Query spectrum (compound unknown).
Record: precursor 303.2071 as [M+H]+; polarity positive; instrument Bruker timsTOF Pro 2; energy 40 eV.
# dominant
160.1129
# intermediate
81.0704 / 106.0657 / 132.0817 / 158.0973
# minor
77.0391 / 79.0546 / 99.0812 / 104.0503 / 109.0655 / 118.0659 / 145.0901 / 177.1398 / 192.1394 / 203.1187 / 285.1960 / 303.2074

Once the [M+H]+ adduct is accounted for, M = 303.2071 - 1.0073 = 302.1998 Da.
Even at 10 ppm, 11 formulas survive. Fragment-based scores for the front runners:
C11H26N8S -1.0 ppm, 15%
C18H26N2O2 +1.3 ppm, 99%
C11H23FN8O +6.4 ppm, 27%
On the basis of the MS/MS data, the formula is C18H26N2O2 (+1.3 ppm; 7 rings and double bonds).
Breaking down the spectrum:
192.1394 C12H18NO+, loss of C6H9NO
160.1129 C11H14N+, loss of C7H13NO2
158.0973 C11H12N+, loss of C7H15NO2
132.0817 C9H10N+, loss of C9H17NO2
109.0655 C7H9O+, loss of C11H18N2O
106.0657 C7H8N+, loss of C11H19NO2
104.0503 C7H6N+, loss of C11H21NO2
99.0812 C6H11O+, loss of C12H16N2O
81.0704 C6H9+, loss of C12H18N2O2
Substructure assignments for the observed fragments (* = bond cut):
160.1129 *C1CCN(c2ccccc2)CC1
158.0973 *C1CCN(c2ccccc2)CC1
109.0655 *C(=O)C1(*)CCCCC1
99.0812 *C1(O)CCCCC1
ID: O=C(NC1CCN(c2ccccc2)CC1)C1(O)CCCCC1  FORMULA: C18H26N2O2
